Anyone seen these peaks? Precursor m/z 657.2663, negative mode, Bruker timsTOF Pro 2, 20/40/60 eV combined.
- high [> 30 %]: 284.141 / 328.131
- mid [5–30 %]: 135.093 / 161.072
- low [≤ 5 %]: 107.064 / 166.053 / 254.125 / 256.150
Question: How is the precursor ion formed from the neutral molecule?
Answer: [2M-H]-
Question: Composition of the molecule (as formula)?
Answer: C17H19N3O4
Question: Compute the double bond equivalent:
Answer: 10
Question: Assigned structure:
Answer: O=C(O)C1c2ccoc2CCN1C(=O)Cc1n[nH]c2c1CCCC2
